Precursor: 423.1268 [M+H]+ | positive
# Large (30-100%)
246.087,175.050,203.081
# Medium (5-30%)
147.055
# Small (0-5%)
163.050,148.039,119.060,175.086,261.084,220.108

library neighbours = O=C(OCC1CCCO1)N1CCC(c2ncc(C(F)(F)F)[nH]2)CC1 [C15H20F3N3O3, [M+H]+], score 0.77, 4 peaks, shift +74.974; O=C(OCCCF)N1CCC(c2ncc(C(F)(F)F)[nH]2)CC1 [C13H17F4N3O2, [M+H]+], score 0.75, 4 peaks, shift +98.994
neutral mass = 422.1202
candidate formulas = C18H28Cl2N2O3S (-0.6 ppm), C21H24Cl2F4 (+1.0 ppm), C17H19F5N4OS (-1.1 ppm), C19H17F3N4O4 (-1.6 ppm); 119 CHNOPSFCl formulas within 5 ppm
formula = C19H17F3N4O4
fragments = 246.087 C12H12N3O3+; 203.081 C11H11N2O2+; 175.050 C9H7N2O2+; 163.050 C8H7N2O2+; 147.055 C8H7N2O+
smiles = O=C(NCCCn1nc(-c2ccco2)ccc1=O)Nc1ccc(OC(F)(F)F)cc1
instrument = Orbitrap ID-X
collision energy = merged NCE 15/20/30/60
